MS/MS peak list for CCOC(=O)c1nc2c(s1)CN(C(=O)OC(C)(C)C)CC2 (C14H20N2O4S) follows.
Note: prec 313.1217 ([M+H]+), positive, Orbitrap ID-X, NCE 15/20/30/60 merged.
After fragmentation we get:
257.059	100	C10H13N2O4S+
183.022	39	C7H7N2O2S+
139.032	35	C6H7N2S+
229.028	26	C8H9N2O4S+
313.122	17	C14H21N2O4S+
80.049	16	C5H6N+
81.057	11	C5H7N+
112.021	2	C5H6NS+
